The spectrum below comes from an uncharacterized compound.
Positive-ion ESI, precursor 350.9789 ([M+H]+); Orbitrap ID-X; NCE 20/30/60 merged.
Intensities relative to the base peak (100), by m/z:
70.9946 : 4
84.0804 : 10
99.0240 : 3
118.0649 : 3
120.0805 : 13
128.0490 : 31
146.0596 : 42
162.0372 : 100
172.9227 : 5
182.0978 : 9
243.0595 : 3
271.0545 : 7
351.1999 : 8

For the [M+H]+ case the neutral comes to 350.9789 - 1.0073 = 349.9716 Da.
The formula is C14H11BrN2O2S (-2.4 ppm, RDBE 10).
How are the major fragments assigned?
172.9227 C5H2BrO2+, loss of C9H10N2S
162.0372 C9H8NS+, loss of C5H4BrNO2
120.0805 C8H10N+, loss of C6H2BrNO2S
70.9946 C3H3S+, loss of C11H9BrN2O2
Q: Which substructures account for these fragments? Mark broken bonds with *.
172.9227 *C(=O)c1ccc(Br)o1
162.0372 *C(=S)N1CCc2ccccc21
120.0805 *N1CCc2ccccc21
Result: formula C14H11BrN2O2S, SMILES O=C(NC(=S)N1CCc2ccccc21)c1ccc(Br)o1
